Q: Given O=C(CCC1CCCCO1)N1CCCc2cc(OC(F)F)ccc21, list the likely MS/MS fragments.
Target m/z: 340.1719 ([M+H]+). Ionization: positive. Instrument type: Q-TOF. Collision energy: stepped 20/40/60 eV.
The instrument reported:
>30%: [141.092 340.172]
5-30%: [81.071 85.029 95.086 97.066 123.081 130.066 148.041 158.061 172.058 184.058 198.037 198.074 200.089 226.068]
<5%: [79.055 122.061 148.076 208.058]
